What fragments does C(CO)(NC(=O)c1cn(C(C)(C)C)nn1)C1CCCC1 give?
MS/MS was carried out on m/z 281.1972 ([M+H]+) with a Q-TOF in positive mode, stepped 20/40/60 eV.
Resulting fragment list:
73.0405:26 | 85.0405:43 | 93.0707:36 C7H9+ | 95.0864:215 C7H11+ | 96.0201:68 C3H2N3O+ | 112.1128:122 C7H14N+ | 113.0468:118 C3H5N4O+ | 122.0971:24 C8H12N+ | 140.1078:29 C8H14NO+ | 152.1081:34 | 169.1344:214 | 180.1025:303 | 197.1295:214 | 207.1245:46 C10H15N4O+ | 225.1353:1000 C10H17N4O2+ | 281.1980:182 C14H25N4O2+
CCS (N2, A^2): 173.1
